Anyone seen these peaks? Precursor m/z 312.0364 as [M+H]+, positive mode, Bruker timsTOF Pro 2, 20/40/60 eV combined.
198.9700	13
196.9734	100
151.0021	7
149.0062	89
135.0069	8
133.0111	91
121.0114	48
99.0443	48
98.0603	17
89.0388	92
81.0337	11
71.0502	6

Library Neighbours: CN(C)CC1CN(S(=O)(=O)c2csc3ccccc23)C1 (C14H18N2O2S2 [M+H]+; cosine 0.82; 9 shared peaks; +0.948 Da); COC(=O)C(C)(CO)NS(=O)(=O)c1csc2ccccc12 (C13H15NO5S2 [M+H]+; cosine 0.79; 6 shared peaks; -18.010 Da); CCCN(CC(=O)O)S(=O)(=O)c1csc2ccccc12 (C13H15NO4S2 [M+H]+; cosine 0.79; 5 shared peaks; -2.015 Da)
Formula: C13H13NO4S2
Fragments: 196.9734 C8H5O2S2+, 133.0111 C8H5S+, 99.0443 C5H7O2+
Rdbe: 8
Smiles: O=C(O)C1CC(NS(=O)(=O)c2csc3ccccc23)C1
Name: 3-(1-benzothiophene-3-sulfonamido)cyclobutane-1-carboxylic acid
